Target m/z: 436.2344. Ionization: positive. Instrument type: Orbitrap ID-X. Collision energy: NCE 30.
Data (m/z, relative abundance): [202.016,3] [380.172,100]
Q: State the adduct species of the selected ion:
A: [M+H]+
Q: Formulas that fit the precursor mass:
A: C24H29N5O3 (+0.2 ppm), C16H33F4N5O2S (-4.6 ppm), C17H34FN7OS2 (+4.8 ppm); 45 CHNOPSFCl formulas within 5 ppm
Q: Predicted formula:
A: C24H29N5O3
Q: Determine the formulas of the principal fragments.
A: 380.172 C20H22N5O3+
Q: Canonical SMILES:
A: Cc1nn(C(C)(C)C)c2nc(C(C)C)cc(C(=O)Nc3ccc4c(c3)OCC(=O)N4C)c12
